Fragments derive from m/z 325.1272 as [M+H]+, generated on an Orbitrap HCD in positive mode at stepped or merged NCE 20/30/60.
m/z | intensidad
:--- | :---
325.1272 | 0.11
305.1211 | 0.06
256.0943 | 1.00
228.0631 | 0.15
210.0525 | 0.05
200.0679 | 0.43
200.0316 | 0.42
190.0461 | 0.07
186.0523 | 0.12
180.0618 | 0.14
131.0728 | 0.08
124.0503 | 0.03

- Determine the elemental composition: C15H15F3N4O
- Output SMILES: O=C(CCn1ccnn1)N1CCCc2cc(C(F)(F)F)ccc21
